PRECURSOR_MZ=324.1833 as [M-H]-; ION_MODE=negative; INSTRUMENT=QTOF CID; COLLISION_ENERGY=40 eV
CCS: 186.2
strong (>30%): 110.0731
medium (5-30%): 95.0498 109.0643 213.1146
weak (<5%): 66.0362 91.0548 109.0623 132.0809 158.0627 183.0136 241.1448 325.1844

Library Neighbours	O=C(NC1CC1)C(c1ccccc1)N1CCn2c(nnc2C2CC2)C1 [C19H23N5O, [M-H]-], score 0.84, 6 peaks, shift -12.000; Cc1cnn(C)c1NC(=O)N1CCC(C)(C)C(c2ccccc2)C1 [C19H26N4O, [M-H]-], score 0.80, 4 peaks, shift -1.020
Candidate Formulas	C18H23N5O (+1.0 ppm), C18H31NS2 (+2.4 ppm), C15H24FN5O2 (-2.5 ppm), C17H28ClN3O (-4.7 ppm), C17H27NO5 (+5.1 ppm); 22 CHNOPSFCl formulas within 10 ppm
Formula	C18H23N5O
Fragments	241.1448 C14H17N4-, 213.1146 C12H13N4-, 158.0627 C10H8NO-, 110.0731 C5H8N3-
Smiles	CCc1nnc2n1CCN(C(C(=O)NC1CC1)c1ccccc1)C2
